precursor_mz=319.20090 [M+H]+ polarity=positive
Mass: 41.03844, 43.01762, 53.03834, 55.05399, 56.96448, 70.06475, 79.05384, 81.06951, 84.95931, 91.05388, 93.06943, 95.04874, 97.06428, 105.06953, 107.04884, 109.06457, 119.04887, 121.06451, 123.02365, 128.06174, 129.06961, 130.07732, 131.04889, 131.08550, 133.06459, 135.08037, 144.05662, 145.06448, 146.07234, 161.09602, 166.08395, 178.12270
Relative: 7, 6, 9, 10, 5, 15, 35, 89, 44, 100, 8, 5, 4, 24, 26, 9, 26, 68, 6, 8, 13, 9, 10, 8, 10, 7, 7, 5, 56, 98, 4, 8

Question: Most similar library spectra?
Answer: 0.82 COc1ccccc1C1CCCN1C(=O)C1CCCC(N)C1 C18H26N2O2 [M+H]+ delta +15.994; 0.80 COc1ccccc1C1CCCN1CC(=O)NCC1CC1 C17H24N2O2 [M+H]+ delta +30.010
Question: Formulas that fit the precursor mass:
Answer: C12H27N6O2P (+1.0 ppm), C18H26N2O3 (-2.3 ppm), C11H23FN8O2 (+2.6 ppm); 9 CHNOPSFCl formulas within 5 ppm
Question: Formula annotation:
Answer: C18H26N2O3
Question: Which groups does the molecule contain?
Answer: alcohol, methoxy, urea, benzene ring, pyrrolidine
Question: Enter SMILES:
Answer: C1CC(NC(=O)N2CCC(c3ccccc3OC)C2)CCC1O
Question: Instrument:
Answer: Orbitrap ID-X
Question: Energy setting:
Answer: NCE 60
